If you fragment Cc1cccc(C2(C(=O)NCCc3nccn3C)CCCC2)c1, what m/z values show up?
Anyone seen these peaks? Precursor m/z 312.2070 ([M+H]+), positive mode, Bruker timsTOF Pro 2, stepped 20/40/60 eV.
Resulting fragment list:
above 30% of base peak: 105.0703,109.0764,159.1173,312.2076
5-30%: 126.1027,136.0871
below 5%: 67.0541,77.0384,79.0541,97.0763,103.0546,294.1967
Collision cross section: 180.1
